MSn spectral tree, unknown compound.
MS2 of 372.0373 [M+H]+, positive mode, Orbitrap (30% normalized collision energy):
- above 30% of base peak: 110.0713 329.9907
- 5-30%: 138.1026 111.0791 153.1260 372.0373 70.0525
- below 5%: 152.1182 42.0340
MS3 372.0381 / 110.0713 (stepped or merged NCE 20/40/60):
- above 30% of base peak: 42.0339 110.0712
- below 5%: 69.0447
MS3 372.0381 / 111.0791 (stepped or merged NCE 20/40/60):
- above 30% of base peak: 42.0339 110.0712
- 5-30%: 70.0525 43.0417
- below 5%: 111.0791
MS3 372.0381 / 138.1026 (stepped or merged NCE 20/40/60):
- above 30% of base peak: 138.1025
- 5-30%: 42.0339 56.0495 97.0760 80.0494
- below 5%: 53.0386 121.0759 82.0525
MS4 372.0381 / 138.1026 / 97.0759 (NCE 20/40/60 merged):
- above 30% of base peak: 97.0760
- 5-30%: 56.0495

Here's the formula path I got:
C14H19BrN3O2S+, minus C9H11BrO2S gives C5H8N3+
C14H19BrN3O2S+, minus C9H10BrO2S gives C5H9N3+
C14H19BrN3O2S+, minus C7H7BrO2S gives C7H12N3+, minus C2H3N gives C5H9N2+
formula: C14H18BrN3O2S
smiles: Cc1nn(C(C)C)c(C)c1NS(=O)(=O)c1ccc(Br)cc1
